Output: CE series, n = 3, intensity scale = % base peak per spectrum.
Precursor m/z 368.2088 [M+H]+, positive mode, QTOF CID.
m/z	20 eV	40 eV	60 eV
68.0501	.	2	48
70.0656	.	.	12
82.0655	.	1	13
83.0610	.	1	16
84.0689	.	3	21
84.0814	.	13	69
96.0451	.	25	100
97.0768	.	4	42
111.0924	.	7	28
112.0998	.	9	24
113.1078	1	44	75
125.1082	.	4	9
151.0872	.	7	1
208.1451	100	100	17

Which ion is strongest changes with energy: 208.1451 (C11H18N3O+) at the low end, 96.0451 (C5H6NO+) at the high end.
Q: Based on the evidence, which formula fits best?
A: C20H25N5O2
Q: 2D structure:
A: o1nc(-c2ccc(C)cc2)nc1C(C)N1CCN(Cc2cnoc2C)CC1
